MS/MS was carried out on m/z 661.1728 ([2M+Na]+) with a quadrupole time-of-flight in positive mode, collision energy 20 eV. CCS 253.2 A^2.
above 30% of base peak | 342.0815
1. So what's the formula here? C13H21NO4S2
2. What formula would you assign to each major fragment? 342.0815 C13H21NNaO4S2+
